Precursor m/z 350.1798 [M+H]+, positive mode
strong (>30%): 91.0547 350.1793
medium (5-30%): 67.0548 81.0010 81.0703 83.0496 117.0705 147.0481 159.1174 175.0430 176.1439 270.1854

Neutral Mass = 349.1712
Formula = C19H27NO3S
Fragments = 175.0430 C7H11O3S+, 147.0481 C6H11O2S+, 91.0547 C7H7+
Diagnostic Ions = 91.0547 = benzyl/tropylium
Name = N-[(1-benzylcyclobutyl)methyl]-2-[1-(methanesulfonylmethyl)cyclopropyl]acetamide
Smiles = CS(=O)(=O)CC1(CC(=O)NCC2(Cc3ccccc3)CCC2)CC1
Instrument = Bruker timsTOF Pro 2
Collision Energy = stepped 20/40/60 eV
Ccs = 179.2
